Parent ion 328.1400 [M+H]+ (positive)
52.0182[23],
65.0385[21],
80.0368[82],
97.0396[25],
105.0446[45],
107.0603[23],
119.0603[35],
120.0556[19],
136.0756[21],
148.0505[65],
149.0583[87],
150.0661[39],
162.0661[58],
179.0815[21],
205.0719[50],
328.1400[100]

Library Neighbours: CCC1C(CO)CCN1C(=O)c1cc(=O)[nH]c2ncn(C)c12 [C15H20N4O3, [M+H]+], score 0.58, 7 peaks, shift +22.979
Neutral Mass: 327.1331
Formula: C16H17N5O3
Fragments: 205.0719 C9H9N4O2+, 162.0661 C8H8N3O+, 149.0583 C7H7N3O+, 148.0505 C7H6N3O+, 80.0368 C4H4N2+
Smiles: CC1(c2cnccn2)NC(=O)N(Cc2noc3c2CCCC3)C1=O
Instrument: Orbitrap ID-X, MSn scans merged into one pseudo-MS2
Collision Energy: NCE 20/30/40/60 merged
